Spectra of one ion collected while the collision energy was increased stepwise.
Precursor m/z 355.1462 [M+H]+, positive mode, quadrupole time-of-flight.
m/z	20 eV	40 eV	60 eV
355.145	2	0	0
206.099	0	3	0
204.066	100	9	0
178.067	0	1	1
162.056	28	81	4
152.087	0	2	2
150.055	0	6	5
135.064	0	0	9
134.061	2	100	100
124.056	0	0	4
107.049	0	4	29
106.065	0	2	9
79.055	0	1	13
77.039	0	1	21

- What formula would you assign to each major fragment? 204.066 C11H10NO3+; 107.049 C7H7O+; 79.055 C6H7+; 77.039 C6H5+
- Which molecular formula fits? C20H19FN2O3
- Structure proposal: O=C(CCN1C(=O)COc2ccccc21)N1CCCc2ccc(F)cc21
